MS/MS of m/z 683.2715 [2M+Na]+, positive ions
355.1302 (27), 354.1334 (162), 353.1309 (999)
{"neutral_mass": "330.1402", "formula": "C18H22N2O2S", "instrument": "Bruker timsTOF Pro 2", "collision_energy": "20 eV", "ccs": "257.9"}
